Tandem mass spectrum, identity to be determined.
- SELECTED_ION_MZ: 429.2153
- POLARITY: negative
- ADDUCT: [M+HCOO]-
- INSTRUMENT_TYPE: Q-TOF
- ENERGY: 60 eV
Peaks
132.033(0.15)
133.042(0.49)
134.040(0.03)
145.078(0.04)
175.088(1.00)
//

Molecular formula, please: C21H28N4O3. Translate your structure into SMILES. CCCn1c(=O)n(CCC(=O)N2CCCC2C(=O)NC2CC2)c2ccccc21. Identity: N-cyclopropyl-1-[3-(2-oxo-3-propyl-2,3-dihydro-1H-1,3-benzodiazol-1-yl)propanoyl]pyrrolidine-2-carboxamide.
